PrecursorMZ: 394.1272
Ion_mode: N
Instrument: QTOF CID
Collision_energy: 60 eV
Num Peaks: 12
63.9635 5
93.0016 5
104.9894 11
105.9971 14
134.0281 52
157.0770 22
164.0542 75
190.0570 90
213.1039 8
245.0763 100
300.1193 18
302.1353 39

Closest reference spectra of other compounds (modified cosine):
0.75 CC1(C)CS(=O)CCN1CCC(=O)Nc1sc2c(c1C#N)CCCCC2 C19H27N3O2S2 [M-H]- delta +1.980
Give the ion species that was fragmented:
[M-H]-
MolecularFormula:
C18H25N3O3S2
Q: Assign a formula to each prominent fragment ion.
300.1193 C16H18N3OS-; 245.0763 C13H13N2OS-; 190.0570 C10H10N2S-; 164.0542 C9H10NS-; 134.0281 C4H8NO2S-
Please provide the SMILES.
CCS(=O)(=O)N1CCCC(C(=O)Nc2sc3c(c2C#N)CCCCC3)C1
